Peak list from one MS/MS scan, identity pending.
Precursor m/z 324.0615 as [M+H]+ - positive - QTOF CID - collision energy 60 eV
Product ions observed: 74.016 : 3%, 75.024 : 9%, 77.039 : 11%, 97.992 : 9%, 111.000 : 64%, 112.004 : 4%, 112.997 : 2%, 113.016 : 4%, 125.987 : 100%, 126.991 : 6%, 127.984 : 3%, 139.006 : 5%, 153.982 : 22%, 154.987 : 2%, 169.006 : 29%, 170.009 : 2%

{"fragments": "169.006 C8H6ClO2+; 153.982 C7H3ClO2+; 125.987 C6H3ClO+; 111.000 C6H4Cl+; 75.024 C3H4FO+", "formula": "C13H13ClF3NO3", "smiles": "COc1ccc(Cl)cc1C(=O)N1CCC(O)(C(F)(F)F)C1"}
